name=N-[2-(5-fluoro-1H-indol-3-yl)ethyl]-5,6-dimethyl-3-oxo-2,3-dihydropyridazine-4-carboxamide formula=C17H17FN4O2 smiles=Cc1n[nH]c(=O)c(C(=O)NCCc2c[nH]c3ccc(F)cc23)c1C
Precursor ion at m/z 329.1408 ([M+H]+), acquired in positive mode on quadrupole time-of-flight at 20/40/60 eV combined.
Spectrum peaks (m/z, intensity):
strong (>30%): 162.0723 [C10H9FN+]
medium (5-30%): 115.0547 [C9H7+] 135.0613 151.0510 [C7H7N2O2+] 161.0644 [C10H8FN+] 329.1438 [C17H18FN4O2+]
weak (<5%): 142.0657 [C10H8N+] 311.1307 [C17H16FN4O+]
